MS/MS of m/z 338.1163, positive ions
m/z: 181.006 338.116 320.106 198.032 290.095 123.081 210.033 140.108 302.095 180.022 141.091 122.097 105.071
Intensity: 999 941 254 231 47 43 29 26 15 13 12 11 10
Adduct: [M+H]+
Neutral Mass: 337.1081
Formula: C17H20ClNO4
Smiles: O=C(NC1CC(O)C12CCOCC2)c1cc(Cl)cc2c1OCC2
Instrument: Bruker timsTOF Pro 2
Collision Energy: 20 eV
Ccs: 177.0
